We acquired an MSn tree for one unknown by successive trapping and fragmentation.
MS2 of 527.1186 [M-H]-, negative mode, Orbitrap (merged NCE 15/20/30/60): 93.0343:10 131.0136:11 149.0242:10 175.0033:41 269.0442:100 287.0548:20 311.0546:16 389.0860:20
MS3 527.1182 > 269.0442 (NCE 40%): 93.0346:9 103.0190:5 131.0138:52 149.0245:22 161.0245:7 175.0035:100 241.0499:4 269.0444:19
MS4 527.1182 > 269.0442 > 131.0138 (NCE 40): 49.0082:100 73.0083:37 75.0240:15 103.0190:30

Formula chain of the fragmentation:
C26H23O12- -(C11H14O7)-> C15H9O5- -(C7H6O3)-> C8H3O2-
1. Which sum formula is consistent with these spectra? C26H24O12
2. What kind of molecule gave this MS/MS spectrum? Organooxygen compounds / Carbohydrates and carbohydrate conjugates
3. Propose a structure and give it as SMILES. C(=O)(c1ccc(O)cc1)c1c(O)cc(O)c(C2OC(CO)C(O)C(O)C2OC(=O)c2ccc(O)cc2)c1O
